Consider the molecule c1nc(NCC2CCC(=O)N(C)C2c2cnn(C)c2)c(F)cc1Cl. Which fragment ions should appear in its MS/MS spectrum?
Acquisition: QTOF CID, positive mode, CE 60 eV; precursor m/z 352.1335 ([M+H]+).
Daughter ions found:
>30%: [94.0658 121.0767 133.0768 159.0127 [C6H5ClFN2+]]
5-30%: [77.0396 80.0504 93.0456 93.0579 95.0618 105.0453 [C6H5N2+] 106.0534 106.0659 107.0640 111.9957 118.0531 119.0609 [C7H7N2+] 129.9862 [C5H2ClFN+] 135.0925 147.0922 [C9H11N2+] 163.0875]
CCS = 179.5
